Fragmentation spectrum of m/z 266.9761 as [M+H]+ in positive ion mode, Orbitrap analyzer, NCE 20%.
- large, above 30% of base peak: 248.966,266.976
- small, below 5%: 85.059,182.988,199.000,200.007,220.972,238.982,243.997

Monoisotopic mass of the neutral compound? 265.9691. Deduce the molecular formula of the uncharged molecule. C10H7BrN2O2. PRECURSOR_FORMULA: C10H8BrN2O2+. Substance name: 3-(4-bromo-1H-pyrazol-1-yl)benzoic acid. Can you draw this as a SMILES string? O=C(O)c1cccc(-n2cc(Br)cn2)c1.
